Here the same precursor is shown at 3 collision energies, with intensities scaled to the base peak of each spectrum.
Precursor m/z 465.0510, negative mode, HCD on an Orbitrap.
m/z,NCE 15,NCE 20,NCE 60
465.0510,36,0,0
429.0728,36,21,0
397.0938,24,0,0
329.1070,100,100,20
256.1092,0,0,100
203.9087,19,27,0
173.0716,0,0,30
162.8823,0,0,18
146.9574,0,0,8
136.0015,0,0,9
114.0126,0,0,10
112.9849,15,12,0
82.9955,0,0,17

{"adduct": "[M+Cl]-", "formula": "C21H19FN2O3S2", "smiles": "O=C(Cc1ccc(F)cc1)Nc1ccc2c(c1)N(S(=O)(=O)c1cccs1)CCC2"}
